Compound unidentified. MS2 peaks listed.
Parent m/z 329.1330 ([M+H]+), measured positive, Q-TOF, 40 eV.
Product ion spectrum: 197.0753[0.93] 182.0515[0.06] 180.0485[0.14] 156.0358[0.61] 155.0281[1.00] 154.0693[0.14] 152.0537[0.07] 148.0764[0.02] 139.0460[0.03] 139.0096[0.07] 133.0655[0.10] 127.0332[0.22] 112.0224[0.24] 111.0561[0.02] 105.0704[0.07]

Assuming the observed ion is [M+H]+, M is 329.1330 - 1.0073 = 328.1257 Da.
Elemental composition C18H20N2O2S (+3.6 ppm, RDBE 10), picked from 57 formulas within 10 ppm.
Major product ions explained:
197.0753 C9H13N2OS+, loss of C9H8O
180.0485 C9H10NOS+, loss of C9H11NO
156.0358 C6H8N2OS+, loss of C12H13O
155.0281 C6H7N2OS+, loss of C12H14O
154.0693 C8H12NS+, loss of C10H9NO2
152.0537 C8H10NS+, loss of C10H11NO2
133.0655 C9H9O+, loss of C9H12N2OS
127.0332 C5H7N2S+, loss of C13H14O2
112.0224 C5H6NS+, loss of C13H15NO2
Observed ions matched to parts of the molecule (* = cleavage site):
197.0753 *NC(=O)c1sc(CC2CC2)nc1C
180.0485 *C(=O)c1sc(CC2CC2)nc1C
156.0358 *Cc1nc(C)c(C(=O)N*)s1
155.0281 *Cc1nc(C)c(C(=O)N*)s1
The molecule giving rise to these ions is Cc1nc(CC2CC2)sc1C(=O)NC1CCOc2ccccc21 (C18H20N2O2S).
